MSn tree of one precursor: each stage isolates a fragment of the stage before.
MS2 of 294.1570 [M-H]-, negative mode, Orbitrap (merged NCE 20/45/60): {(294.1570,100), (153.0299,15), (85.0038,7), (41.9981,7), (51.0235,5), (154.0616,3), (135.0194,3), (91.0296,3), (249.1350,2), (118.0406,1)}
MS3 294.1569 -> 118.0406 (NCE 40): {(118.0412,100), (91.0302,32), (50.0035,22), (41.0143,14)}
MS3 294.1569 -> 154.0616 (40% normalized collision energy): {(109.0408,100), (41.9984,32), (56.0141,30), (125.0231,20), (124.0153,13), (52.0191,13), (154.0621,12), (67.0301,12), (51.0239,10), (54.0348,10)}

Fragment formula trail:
C13H20N5O3- -(C7H16N2O3)-> C6H4N3-
C13H20N5O3- -(C7H12N2O)-> C6H8N3O2-
1. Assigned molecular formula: C13H21N5O3
2. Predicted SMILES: CCCc1[nH]nc(C(=O)N2CC(CN)CC2C)c1[N+](=O)[O-]
3. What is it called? 1-[5-methyl-1-(4-nitro-5-propyl-1H-pyrazole-3-carbonyl)pyrrolidin-3-yl]methanamine
